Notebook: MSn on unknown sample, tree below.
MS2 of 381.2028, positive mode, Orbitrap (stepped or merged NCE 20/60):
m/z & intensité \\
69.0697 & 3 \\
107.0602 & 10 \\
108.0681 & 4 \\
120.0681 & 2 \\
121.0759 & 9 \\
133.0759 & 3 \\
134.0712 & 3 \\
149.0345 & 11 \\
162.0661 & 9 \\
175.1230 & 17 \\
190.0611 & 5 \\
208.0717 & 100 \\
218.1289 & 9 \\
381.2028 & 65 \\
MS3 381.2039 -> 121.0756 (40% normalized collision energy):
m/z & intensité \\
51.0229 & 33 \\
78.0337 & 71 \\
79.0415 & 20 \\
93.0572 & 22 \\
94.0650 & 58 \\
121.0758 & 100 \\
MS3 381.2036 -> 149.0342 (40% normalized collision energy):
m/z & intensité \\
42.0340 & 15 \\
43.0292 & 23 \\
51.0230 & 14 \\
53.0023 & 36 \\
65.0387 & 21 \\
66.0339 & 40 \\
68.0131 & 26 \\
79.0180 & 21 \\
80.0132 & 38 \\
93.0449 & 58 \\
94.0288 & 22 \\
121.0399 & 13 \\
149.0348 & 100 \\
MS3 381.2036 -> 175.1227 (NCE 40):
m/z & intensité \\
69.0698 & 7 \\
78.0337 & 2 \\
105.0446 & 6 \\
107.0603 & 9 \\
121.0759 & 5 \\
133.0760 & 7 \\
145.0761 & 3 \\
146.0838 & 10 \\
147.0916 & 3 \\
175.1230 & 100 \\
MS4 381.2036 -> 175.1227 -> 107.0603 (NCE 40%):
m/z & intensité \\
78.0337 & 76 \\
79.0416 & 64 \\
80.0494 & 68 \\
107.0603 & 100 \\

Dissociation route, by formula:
C20H25N6O2+ -(C13H16N4O2)-> C7H9N2+
C20H25N6O2+ -(C9H10N4O2)-> C11H15N2+ -(C5H8)-> C6H7N2+
ADDUCT	[M+H]+
FORMULA	C20H24N6O2
SMILES	Cn1cc(C(=O)NCC2CCN(c3ccncc3)CC2)c(=O)c2cnn(C)c21
